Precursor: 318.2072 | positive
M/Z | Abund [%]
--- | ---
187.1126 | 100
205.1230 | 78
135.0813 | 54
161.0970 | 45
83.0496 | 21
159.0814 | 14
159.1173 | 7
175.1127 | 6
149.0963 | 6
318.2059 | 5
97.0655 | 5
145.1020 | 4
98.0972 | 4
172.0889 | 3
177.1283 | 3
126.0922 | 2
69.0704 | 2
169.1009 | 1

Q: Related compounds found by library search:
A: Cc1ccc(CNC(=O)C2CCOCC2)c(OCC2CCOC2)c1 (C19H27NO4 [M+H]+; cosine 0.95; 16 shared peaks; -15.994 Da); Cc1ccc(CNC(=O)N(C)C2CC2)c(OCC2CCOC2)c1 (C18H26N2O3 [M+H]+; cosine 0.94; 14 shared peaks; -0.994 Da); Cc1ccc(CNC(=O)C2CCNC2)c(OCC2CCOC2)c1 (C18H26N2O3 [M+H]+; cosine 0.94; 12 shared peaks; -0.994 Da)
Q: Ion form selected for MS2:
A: [M+H]+
Q: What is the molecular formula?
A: C19H27NO3
Q: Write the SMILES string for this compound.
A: Cc1ccc(CNC(=O)C2CCCC2)c(OCC2CCOC2)c1
Q: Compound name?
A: N-({4-methyl-2-[(oxolan-3-yl)methoxy]phenyl}methyl)cyclopentanecarboxamide
Q: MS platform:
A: Bruker timsTOF Pro 2
Q: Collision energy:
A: 20 eV
Q: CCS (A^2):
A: 177.9
